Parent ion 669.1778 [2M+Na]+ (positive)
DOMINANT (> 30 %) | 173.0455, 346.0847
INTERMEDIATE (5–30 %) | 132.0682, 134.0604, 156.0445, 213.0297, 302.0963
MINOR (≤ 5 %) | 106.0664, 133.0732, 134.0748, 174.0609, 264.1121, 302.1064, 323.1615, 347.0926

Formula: C14H17N3O4S
Groups: carboxylic acid; aniline nitrogen; sulfonamide; benzene ring; imidazole
Smiles: CC(C)n1cnc(S(=O)(=O)N(C)c2ccccc2C(=O)O)c1
Instrument: Bruker timsTOF Pro 2
Collision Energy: 60 eV
Ccs: 246.9
